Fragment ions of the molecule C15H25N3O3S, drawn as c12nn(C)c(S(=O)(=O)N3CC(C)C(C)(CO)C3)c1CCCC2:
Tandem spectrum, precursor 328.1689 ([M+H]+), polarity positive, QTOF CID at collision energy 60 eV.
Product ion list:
- Major (above 30% of base peak): 94.065; 95.061; 107.061; 108.069; 121.077; 135.092
- Moderate (5-30%): 77.039; 80.050; 81.058; 93.045; 108.081; 137.108
